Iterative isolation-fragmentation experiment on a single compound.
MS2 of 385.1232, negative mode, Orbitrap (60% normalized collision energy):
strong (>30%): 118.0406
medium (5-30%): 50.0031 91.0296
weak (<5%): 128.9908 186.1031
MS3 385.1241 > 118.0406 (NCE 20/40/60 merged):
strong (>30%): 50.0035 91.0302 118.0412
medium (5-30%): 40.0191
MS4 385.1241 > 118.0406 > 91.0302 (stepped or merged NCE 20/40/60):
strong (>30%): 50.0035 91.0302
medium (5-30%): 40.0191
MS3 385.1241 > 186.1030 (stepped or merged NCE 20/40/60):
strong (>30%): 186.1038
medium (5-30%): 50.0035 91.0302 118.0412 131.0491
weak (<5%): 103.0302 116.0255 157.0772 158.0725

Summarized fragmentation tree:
C20H19ClFN4O- -(C14H15ClFNO)-> C6H4N3- -(CHN)-> C5H3N2-
C20H19ClFN4O- -(C9H7ClFNO)-> C11H12N3-
adduct: [M-H]-
formula: C20H20ClFN4O
smiles: CC(NC(=O)C1CCN(c2ccc(C#N)cn2)CC1)c1ccc(Cl)c(F)c1
